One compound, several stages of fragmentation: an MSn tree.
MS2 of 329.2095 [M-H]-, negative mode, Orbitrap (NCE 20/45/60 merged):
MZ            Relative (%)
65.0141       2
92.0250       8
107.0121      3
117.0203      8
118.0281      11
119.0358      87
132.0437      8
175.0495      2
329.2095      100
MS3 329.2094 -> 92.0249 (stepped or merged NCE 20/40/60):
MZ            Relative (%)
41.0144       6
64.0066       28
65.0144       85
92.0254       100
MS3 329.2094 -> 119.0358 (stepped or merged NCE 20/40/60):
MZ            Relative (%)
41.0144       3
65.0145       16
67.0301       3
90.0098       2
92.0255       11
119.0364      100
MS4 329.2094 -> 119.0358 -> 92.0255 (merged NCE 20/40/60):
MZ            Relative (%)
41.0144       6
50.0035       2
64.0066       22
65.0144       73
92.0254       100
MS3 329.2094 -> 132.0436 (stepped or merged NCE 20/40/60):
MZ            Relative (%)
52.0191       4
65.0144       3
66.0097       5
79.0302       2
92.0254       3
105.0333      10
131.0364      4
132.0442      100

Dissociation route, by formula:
C17H25N6O- -(C12H22N2O)-> C5H3N4- -(CHN)-> C4H2N3-
- Anyone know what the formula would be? C17H26N6O
- What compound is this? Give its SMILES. CC1CC(C)CN(C(C)(C)CNC(=O)c2ncnc3nc[nH]c23)C1
